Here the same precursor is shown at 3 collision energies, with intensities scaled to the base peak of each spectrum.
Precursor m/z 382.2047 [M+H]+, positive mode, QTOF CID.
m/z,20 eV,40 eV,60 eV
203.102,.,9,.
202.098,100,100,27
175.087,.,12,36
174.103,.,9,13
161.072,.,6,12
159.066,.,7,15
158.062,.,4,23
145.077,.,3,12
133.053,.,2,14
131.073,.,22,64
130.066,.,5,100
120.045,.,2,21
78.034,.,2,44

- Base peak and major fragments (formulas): 202.098 C11H12N3O+; 175.087 C10H11N2O+; 161.072 C9H9N2O+; 78.034 C5H4N+
- Which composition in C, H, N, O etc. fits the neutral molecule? C21H24FN5O
- Structural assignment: Cc1nn(C)c(Oc2cccnc2)c1CN1CCN(c2ccccc2F)CC1
